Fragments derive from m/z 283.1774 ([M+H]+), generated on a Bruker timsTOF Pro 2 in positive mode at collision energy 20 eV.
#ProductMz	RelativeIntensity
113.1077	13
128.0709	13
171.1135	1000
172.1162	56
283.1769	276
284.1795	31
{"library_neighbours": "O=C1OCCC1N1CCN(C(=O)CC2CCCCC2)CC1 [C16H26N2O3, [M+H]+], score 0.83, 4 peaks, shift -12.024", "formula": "C13H22N4O3", "precursor_ion": "C13H23N4O3+", "rdbe": "5", "smiles": "N#CCCN(C)C(=O)C(C)N1CCN(C(=O)CO)CC1", "name": "N-(2-cyanoethyl)-2-[4-(2-hydroxyacetyl)piperazin-1-yl]-N-methylpropanamide"}
